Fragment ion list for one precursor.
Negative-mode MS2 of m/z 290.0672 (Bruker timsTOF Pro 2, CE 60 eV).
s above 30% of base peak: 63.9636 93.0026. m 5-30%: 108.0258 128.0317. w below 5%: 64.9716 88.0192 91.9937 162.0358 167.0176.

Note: [M-H]- assumed; M = 290.0672 + 1.0073 = 291.0745 Da.
Elemental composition C12H15F2NO3S (+1.4 ppm, RDBE 5), picked from 41 formulas within 10 ppm.
Proposed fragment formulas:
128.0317 C6H4F2N-, loss of C6H10O3S
108.0258 C6H3FN-, loss of C6H11FO3S
93.0026 C2H5O2S-, loss of C10H9F2NO
88.0192 C6H2N-, loss of C6H12F2O3S
63.9636 O2S-, loss of C12H14F2NO
In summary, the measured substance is CC(C)S(=O)(=O)C(C)C(=O)Nc1cc(F)ccc1F, of composition C12H15F2NO3S.
